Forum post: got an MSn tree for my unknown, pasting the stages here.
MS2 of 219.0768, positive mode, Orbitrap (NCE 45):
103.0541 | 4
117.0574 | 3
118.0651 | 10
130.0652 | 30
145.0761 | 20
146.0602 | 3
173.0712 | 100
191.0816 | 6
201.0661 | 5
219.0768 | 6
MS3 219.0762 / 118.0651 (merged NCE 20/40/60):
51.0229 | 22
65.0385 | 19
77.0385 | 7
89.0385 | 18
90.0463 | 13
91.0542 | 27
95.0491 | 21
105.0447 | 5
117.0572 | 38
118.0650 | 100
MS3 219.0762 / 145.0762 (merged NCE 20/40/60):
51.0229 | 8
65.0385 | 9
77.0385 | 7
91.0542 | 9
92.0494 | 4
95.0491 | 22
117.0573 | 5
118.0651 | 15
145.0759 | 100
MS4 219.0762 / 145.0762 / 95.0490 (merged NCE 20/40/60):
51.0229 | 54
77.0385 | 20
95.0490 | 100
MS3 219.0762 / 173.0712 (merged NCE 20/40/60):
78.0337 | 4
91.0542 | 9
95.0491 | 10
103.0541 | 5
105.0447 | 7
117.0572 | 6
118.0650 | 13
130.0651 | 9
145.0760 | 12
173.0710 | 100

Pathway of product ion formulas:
C11H11N2O3+, minus C2H2O3 gives C9H9N2+
C11H11N2O3+, minus CH2O2 gives C10H9N2O+
1. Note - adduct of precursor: [M+H]+
2. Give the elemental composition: C11H10N2O3
3. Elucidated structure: Cc1c[nH]c(=O)n1-c1cccc(C(=O)O)c1
